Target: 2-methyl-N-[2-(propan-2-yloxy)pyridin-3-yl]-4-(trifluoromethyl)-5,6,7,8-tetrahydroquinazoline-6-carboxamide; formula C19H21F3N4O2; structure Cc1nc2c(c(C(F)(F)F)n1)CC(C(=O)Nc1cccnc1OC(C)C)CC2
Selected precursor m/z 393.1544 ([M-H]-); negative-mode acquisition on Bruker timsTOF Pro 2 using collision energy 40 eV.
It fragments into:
108.033 52
109.041 100
135.019 17
151.091 7
184.019 6
195.074 64
279.158 6
333.095 7
351.106 11
351.112 20
